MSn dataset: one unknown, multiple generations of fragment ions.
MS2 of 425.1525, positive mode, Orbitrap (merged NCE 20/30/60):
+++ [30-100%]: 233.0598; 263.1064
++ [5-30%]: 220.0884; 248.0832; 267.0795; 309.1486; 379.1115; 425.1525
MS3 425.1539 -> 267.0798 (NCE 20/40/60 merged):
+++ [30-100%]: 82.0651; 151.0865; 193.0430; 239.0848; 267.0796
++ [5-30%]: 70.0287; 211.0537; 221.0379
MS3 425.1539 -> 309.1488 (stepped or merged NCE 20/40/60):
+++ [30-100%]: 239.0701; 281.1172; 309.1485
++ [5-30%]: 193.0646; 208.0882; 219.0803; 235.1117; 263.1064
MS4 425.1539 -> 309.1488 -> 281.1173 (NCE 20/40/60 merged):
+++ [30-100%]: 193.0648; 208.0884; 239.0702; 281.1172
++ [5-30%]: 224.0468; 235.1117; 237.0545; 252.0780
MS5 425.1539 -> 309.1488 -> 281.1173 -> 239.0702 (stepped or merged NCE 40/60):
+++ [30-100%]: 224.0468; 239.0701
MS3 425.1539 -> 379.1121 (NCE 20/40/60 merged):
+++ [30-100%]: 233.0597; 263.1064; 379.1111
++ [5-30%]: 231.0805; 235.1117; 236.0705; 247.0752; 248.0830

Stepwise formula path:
C23H25N2O4S+ -(C11H10O)-> C12H15N2O3S+
C23H25N2O4S+ -(C3H4N2OS)-> C20H21O3+ -(C2H4)-> C18H17O3+ -(C3H6)-> C15H11O3+
C23H25N2O4S+ -(C2H6O)-> C21H19N2O3S+
{"adduct": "[M+H]+", "formula": "C23H24N2O4S", "smiles": "CCCC1=C(C(=O)OCC)C(c2c(OC)ccc3ccccc23)N2C(=O)CSC2=N1", "name": "ETHYL 5-(2-METHOXYNAPHTHALEN-1-YL)-3-OXO-7-PROPYL-2H,3H,5H-[1,3]THIAZOLO[3,2-A]PYRIMIDINE-6-CARBOXYLATE"}
